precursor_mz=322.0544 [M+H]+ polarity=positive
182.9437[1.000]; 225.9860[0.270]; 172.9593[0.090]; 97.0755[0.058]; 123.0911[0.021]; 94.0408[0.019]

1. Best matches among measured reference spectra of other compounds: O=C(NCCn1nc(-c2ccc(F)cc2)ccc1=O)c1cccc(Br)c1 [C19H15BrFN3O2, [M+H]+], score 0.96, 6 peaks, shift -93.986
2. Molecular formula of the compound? C14H16BrN3O
3. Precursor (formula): C14H17BrN3O+
4. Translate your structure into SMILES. Cc1cc(C)n(CCNC(=O)c2cccc(Br)c2)n1
5. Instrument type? Orbitrap ID-X
6. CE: NCE 60
